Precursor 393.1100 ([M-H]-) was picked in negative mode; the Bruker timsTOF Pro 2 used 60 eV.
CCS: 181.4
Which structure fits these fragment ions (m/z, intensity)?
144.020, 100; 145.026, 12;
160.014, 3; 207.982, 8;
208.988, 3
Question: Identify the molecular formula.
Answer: C16H21F3N2O4S
Question: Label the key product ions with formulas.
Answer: 207.982 C7H3F3O2S-, 144.020 C7H3F3-
Question: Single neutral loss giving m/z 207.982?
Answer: C9H17N2O2
Question: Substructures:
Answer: carboxylic acid; tertiary amine; sulfonamide; benzene ring; pyrrolidine; trifluoromethyl
Question: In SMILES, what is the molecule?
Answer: CCN(C)CC1CCN(S(=O)(=O)c2ccc(C(=O)O)c(C(F)(F)F)c2)C1
